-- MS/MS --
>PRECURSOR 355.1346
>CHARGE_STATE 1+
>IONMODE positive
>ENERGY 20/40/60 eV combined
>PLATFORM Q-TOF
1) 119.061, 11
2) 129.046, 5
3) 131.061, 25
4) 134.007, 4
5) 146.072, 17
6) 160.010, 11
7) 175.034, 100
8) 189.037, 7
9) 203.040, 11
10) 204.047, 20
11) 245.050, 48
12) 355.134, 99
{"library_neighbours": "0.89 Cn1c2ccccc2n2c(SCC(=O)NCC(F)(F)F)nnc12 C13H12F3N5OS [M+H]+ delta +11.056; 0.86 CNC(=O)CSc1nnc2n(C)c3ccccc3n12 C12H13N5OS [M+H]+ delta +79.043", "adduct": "[M+H]+", "candidate_formulas": "C14H25ClFN2O3P (-0.6 ppm), C15H27ClO5S (+1.6 ppm), C17H18N6OS (+2.9 ppm), C13H20F2N2O7 (+9.8 ppm); 88 CHNOPSFCl formulas within 10 ppm", "formula": "C17H18N6OS", "smiles": "Cn1c2ccccc2n2c(SCc3nc(C4CCCC4)no3)nnc12"}
